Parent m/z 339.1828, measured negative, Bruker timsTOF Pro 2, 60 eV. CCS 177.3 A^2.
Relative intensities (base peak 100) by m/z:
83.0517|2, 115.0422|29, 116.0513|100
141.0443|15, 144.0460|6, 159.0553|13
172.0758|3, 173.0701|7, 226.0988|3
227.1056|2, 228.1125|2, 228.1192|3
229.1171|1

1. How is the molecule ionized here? [M-H]-
2. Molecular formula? C19H24N4O2
3. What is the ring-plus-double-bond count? 10
4. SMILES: O=C(CCN1CCN(C(=O)c2cccc3cc[nH]c23)CC1)NC1CC1
